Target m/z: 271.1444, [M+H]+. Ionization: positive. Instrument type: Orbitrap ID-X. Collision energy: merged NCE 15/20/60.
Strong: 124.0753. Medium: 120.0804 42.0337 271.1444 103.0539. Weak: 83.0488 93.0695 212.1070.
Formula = C16H18N2O2
Rdbe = 9
Smiles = Cc1ccc(C2NC(Cc3ccccc3)C(=O)N2C)o1
